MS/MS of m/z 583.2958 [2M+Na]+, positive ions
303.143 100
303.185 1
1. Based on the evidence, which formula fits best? C13H20N4O3
2. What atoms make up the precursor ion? C26H40N8NaO6+
3. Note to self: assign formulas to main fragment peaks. 303.143 C13H20N4NaO3+
4. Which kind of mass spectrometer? Bruker timsTOF Pro 2
5. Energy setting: 20/40 eV combined
6. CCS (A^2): 233.7
